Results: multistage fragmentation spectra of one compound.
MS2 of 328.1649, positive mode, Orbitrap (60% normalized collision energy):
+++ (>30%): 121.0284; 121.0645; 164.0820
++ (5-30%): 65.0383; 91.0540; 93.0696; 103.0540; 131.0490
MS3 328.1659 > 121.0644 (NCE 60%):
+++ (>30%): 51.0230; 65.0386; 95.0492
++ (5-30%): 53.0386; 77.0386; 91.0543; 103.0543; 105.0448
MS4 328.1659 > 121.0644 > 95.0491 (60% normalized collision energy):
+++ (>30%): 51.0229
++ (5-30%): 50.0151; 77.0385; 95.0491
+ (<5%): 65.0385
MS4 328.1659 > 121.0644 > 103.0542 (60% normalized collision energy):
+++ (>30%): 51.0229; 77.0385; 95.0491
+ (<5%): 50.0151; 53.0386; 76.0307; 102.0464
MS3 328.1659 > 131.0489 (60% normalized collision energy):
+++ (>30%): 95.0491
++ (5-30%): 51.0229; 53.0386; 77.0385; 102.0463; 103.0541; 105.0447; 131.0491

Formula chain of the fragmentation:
C18H22N3O3+ -(C10H13N3O2)-> C8H9O+ -(C2H2)-> C6H7O+
C18H22N3O3+ -(C10H13N3O2)-> C8H9O+ -(H2O)-> C8H7+
C18H22N3O3+ -(C9H15N3O2)-> C9H7O+
adduct	[M+H]+
formula	C18H21N3O3
smiles	CCOc1ccccc1C(=O)N1CCN(C)c2nc(OC)ccc21
